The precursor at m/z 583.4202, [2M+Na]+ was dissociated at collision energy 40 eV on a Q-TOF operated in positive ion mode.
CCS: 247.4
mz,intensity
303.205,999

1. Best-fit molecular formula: C16H28N2O2
2. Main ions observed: 303.205 C16H28N2NaO2+
